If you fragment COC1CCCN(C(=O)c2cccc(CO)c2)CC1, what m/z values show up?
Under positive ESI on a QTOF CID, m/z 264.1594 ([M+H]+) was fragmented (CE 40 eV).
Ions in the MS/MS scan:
strong (above 30% of base peak): 89.039; 135.045
medium (5-30%): 107.049
weak (below 5%): 77.039; 79.054
CCS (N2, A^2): 159.6
